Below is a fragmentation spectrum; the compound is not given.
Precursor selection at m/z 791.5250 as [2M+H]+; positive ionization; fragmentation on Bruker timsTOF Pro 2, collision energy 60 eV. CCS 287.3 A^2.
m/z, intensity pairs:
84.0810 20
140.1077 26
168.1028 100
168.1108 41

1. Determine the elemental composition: C24H33N3O2
2. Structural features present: amide, benzene ring, indole, piperidine
3. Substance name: 1-{2-[4-(7-ethyl-1H-indol-3-yl)piperidine-1-carbonyl]piperidin-1-yl}propan-1-one
4. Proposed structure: CCc1cccc2c(C3CCN(C(=O)C4CCCCN4C(=O)CC)CC3)c[nH]c12
